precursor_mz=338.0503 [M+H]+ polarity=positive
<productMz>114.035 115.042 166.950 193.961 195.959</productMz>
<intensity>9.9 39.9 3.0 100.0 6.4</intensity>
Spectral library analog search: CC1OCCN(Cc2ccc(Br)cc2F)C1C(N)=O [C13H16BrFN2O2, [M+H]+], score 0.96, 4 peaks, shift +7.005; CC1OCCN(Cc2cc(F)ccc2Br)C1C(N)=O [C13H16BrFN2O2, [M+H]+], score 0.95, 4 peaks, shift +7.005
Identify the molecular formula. C14H16BrN3O2
Parent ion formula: C14H17BrN3O2+
Q: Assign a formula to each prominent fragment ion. 193.961 C8H5BrN+, 115.042 C8H5N+, 114.035 C8H4N+
Propose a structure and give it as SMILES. COC1CC(C(N)=O)N(Cc2cc(C#N)ccc2Br)C1
MS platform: Bruker timsTOF Pro 2
Energy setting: 60 eV
Collision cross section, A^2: 167.5
